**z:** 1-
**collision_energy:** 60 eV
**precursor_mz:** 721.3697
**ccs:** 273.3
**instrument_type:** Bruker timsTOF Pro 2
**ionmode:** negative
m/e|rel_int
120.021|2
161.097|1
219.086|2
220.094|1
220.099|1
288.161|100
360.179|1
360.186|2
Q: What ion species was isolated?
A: [2M-H]-
Q: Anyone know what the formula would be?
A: C20H27NO5
Q: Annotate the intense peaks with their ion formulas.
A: 288.161 C17H22NO3-
Q: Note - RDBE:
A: 8
Q: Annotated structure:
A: O=C(O)CCN(C(=O)c1ccc(OC2CCCC2)cc1)C1CCOCC1
